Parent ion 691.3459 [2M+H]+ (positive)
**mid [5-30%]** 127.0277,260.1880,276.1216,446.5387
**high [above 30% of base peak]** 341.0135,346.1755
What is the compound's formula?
C19H19N7
Precursor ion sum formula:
C38H39N14+
Give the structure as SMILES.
c1ccc2c(c1)nc(CNc1ncnc3c1ncn3C1CC1)n2C1CC1
MS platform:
Bruker timsTOF Pro 2
Which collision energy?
stepped 40/60 eV
CCS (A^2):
237.4
